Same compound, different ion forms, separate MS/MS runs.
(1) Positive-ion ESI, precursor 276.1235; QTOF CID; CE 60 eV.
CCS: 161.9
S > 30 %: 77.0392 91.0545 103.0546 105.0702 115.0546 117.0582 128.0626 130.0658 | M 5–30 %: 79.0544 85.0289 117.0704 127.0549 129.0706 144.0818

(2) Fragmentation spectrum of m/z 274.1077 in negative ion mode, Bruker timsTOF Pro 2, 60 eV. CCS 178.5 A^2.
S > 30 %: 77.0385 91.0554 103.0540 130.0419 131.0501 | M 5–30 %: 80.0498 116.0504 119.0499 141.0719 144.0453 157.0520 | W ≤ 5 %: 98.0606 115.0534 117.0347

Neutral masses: 275.1162 from 276.1235 as [M+H]+, 275.1150 from 274.1077 as [M-H]-.
Best-fit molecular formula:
C15H17NO4
Assign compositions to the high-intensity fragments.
from the [M+H]+ precursor, 130.0658 C9H8N+; 105.0702 C8H9+; 103.0546 C8H7+; 91.0545 C7H7+; 77.0392 C6H5+
Proposed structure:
O=C(O)CC1CN(C(=O)C2Cc3ccccc32)CCO1
